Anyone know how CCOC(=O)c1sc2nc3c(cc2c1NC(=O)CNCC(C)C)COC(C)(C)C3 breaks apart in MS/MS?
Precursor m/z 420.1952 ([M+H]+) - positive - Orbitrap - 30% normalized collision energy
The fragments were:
m/z 307.1111: 999 "C15H19N2O3S+" | 86.0964: 748 "C5H12N+" | 249.0692: 94 "C12H13N2O2S+" | 57.0699: 49 "C4H9+".
